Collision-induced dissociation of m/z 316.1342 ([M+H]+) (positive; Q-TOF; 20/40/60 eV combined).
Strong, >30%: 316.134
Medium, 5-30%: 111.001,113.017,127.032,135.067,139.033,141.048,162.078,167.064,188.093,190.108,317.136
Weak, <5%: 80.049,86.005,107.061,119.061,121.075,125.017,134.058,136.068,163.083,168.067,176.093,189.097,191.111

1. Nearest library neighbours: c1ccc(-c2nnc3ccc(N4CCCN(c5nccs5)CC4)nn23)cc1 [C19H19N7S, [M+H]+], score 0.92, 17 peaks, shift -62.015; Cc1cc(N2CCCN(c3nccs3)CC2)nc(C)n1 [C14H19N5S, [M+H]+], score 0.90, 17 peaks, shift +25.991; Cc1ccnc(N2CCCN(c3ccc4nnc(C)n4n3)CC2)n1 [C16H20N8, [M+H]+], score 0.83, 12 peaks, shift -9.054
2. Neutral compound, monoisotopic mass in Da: 315.1266
3. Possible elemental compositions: C14H17N7S (+1.0 ppm), C21H17NO2 (+3.2 ppm), C13H22ClN5S (-4.8 ppm), C16H17F4NO (+7.3 ppm); 42 CHNOPSFCl formulas within 10 ppm
4. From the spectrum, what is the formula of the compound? C14H17N7S
5. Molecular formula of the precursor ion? C14H18N7S+
6. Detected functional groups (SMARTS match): thiazole
7. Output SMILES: Cc1nnc2ccc(N3CCCN(c4nccs4)CC3)nn12
